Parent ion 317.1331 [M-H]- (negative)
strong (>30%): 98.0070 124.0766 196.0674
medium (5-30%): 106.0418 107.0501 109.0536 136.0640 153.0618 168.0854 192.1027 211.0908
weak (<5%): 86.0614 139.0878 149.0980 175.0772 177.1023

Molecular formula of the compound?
C17H22N2O2S
Q: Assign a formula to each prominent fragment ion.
196.0674 C9H12N2OS-, 192.1027 C11H14NO2-, 124.0766 C7H10NO-, 107.0501 C7H7O-, 98.0070 C4H4NS-
Which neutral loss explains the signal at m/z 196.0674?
C8H9O
Best-matching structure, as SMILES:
Cc1cnc(C(C)NC(=O)C(C)(C)Cc2ccc(O)cc2)s1
Instrument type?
Bruker timsTOF Pro 2
Energy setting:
40 eV
Collision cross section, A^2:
173.2
